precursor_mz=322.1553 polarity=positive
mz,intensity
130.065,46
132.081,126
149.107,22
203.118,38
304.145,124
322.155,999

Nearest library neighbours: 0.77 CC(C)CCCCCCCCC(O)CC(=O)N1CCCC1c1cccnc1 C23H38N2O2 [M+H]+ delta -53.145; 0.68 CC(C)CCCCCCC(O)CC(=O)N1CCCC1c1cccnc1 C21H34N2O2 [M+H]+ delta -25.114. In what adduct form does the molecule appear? [M+H]+. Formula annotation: C19H19N3O2. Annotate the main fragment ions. 304.145 C19H18N3O+, 132.081 C9H10N+, 130.065 C9H8N+. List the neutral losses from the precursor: H2O (water) to 304.145. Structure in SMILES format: O=C(C1CC(c2ccccc2)=NO1)N1CCCC1c1cccnc1. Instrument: Orbitrap ID-X. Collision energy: 15% (normalized).
